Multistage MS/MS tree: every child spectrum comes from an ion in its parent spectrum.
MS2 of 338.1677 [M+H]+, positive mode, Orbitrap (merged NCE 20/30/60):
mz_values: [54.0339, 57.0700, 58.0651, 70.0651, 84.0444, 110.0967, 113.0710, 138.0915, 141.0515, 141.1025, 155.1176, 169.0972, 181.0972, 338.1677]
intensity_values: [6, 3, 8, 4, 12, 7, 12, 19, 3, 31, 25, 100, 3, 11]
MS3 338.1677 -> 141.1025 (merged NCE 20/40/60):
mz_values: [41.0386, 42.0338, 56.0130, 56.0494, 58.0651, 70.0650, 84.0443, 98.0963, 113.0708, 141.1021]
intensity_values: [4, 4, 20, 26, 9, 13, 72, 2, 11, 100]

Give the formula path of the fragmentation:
C17H22F2N3O2+ -(C10H9F2NO)-> C7H13N2O+
{"formula": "C17H21F2N3O2", "smiles": "CC1(C)NC(=O)N(CCCN2CCCc3cc(F)cc(F)c32)C1=O"}
